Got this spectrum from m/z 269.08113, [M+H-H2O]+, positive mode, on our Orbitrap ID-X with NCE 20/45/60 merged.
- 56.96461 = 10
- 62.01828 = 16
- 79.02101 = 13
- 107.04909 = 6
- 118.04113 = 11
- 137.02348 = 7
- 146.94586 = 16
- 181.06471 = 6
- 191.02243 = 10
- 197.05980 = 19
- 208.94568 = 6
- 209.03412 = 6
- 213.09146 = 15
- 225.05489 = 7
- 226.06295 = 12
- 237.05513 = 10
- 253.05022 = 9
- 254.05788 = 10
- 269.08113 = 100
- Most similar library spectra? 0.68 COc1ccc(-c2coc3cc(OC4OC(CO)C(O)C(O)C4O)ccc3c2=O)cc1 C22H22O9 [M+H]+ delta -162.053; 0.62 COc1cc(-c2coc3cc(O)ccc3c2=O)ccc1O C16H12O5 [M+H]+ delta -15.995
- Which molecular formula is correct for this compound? C16H14O5
- What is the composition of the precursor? C16H13O4+
- Fragment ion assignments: 226.06295 C14H10O3+, 213.09146 C14H13O2+, 197.05980 C13H9O2+
- Assigned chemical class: Flavonoids / O-methylated flavonoids
- Biosynthetic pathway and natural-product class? Shikimates and Phenylpropanoids > Flavonoids
- SMILES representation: COc1ccc(C2CC(=O)c3c(O)cc(O)cc3O2)cc1
- Name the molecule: Isosakuranetin
